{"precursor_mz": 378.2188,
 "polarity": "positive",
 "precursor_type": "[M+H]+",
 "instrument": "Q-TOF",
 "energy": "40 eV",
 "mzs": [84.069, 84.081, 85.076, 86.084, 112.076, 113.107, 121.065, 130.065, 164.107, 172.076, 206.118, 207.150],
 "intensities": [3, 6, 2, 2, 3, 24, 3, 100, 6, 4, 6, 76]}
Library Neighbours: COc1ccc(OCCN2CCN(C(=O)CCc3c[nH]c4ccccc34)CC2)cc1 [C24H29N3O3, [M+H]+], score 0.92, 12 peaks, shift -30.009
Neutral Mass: 377.2103
Candidate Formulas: C16H32F4NO2P (+2.2 ppm), C23H27N3O2 (+3.2 ppm), C18H28ClN7 (+5.4 ppm), C16H32FN5S2 (+8.5 ppm); 42 CHNOPSFCl formulas within 10 ppm
Formula: C23H27N3O2
Smiles: O=C(CCc1c[nH]c2ccccc12)N1CCN(CCOc2ccccc2)CC1
Name: 3-(1H-indol-3-yl)-1-[4-(2-phenoxyethyl)piperazin-1-yl]propan-1-one
